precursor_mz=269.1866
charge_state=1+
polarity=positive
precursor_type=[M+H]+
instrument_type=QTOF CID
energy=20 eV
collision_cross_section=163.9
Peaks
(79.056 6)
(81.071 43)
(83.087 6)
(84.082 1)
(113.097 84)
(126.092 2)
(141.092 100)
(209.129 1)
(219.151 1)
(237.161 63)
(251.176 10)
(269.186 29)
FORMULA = C14H24N2O3
NAME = 1-(2-methoxyethyl)-N-(2-oxoazepan-3-yl)cyclobutane-1-carboxamide
SMILES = C1(=O)NCCCCC1NC(=O)C1(CCOC)CCC1
